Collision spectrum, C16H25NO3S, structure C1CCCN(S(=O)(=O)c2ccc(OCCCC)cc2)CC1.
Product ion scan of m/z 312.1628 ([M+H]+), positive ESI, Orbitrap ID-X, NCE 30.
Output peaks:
[312.1630,7] [C16H26NO3S+] [213.0582,100] [C10H13O3S+] [167.1068,3] [156.9954,49] [C6H5O3S+] [135.0804,5] [C9H11O+] [109.0283,11] [99.1042,4] [C6H13N+] [98.0964,46] [C6H12N+] [70.0650,3] [C4H8N+] [57.0699,2] [C4H9+] [57.0572,2] [C3H7N+].
